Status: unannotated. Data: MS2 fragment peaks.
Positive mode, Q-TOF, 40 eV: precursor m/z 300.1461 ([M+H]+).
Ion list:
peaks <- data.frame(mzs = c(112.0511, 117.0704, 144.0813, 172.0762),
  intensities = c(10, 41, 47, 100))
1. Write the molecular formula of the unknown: C15H17N5O2
2. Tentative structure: O=C(NCc1n[nH]c(=O)n1C)c1cc2c(C)c(C)ccc2[nH]1
